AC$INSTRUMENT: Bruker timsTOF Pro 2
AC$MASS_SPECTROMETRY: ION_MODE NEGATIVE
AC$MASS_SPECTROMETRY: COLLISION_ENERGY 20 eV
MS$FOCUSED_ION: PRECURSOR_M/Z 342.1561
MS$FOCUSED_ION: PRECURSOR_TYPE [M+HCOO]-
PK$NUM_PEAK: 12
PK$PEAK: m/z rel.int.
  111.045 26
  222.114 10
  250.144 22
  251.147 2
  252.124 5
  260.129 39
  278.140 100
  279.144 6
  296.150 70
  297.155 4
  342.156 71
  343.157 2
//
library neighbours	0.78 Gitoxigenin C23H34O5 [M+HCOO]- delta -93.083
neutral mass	297.1576
formula	C15H23NO5
precursor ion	C16H24NO7-
smiles	O=C(NC1CCOC2(CCC2)C1)C1=CC(O)C(O)C(O)C1
name	(3R,4S,5R)-3,4,5-trihydroxy-N-{5-oxaspiro[3.5]nonan-8-yl}cyclohex-1-ene-1-carboxamide
